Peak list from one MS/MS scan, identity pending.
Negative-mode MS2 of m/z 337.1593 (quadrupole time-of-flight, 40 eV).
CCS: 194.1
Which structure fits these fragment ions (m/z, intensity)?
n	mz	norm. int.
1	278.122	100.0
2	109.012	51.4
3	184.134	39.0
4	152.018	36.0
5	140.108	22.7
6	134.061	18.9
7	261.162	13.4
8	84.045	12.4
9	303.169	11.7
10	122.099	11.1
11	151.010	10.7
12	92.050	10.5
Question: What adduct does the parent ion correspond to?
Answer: [M-H]-
Question: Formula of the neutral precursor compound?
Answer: C17H26N2O3S
Question: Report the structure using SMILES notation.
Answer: C(CC(=O)NCC1CC(C)OC(C)C1)(NC(C)=O)c1cccs1
